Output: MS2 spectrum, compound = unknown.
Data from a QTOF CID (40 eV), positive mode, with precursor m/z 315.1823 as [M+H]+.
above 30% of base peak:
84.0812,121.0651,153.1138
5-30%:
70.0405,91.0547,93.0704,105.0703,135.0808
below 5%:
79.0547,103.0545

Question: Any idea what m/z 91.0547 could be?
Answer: C7H7+
Question: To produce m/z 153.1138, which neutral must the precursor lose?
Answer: C10H10O2
Question: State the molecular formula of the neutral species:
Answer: C17H22N4O2
Question: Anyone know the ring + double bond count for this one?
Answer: 9
Question: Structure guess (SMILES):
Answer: O=C(CCc1ccccc1OC)N1CCCCC1c1nc[nH]n1
